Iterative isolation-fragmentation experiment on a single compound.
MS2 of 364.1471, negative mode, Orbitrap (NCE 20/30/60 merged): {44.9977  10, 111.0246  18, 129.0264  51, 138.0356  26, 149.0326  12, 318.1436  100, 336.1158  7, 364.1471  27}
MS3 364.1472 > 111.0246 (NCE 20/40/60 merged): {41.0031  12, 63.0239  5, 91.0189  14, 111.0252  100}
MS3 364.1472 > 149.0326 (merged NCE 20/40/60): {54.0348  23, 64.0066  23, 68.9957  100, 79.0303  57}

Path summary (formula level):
C21H19FN3O2- -(C15H15N3O)-> C6H4FO-
Adduct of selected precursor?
[M-H]-
Assigned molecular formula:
C21H20FN3O2
Molecular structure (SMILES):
Cc1nn(CC(=O)NC2CCOc3ccc(F)cc32)cc1-c1ccccc1
